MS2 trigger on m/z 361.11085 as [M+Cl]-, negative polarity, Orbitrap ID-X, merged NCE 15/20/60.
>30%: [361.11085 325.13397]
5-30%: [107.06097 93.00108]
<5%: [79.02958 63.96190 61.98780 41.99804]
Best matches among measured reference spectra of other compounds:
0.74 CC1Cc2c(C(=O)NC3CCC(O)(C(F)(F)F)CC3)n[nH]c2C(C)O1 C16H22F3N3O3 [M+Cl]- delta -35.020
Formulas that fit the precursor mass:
C14H22N4O3S (+0.6 ppm), C14H19F5N2O (-0.9 ppm), C12H24FN2O5P (+2.3 ppm), C17H18F4N2 (+2.6 ppm); 21 CHNOPSFCl formulas within 5 ppm
Formula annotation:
C14H22N4O3S
Precursor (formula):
C14H22ClN4O3S-
Which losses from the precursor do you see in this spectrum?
ClH (hydrogen chloride) to 325.13397
Q: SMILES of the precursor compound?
O=S(=O)(CC)N1CCC(NC(=O)c2cncnc2CC)CC1
Q: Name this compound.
N-[1-(ethanesulfonyl)piperidin-4-yl]-4-ethylpyrimidine-5-carboxamide
